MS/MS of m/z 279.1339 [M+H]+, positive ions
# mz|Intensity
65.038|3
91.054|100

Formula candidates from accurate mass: C14H18N2O4 (-0.1 ppm), C12H20F2N2OS (+0.7 ppm), C8H19N6O3P (+3.6 ppm), C11H19FN2O5 (-4.2 ppm), C9H18F4N2O3 (+4.6 ppm); 10 CHNOPSFCl formulas within 5 ppm. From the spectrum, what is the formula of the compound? C14H18N2O4. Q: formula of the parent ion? C14H19N2O4+. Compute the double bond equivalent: 7. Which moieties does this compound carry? ester, methoxy, secondary amine, carbamate, benzene ring, piperazine. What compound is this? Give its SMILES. COC(=O)C1CNCCN1C(=O)OCc1ccccc1. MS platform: Orbitrap ID-X. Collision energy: 60% (normalized).
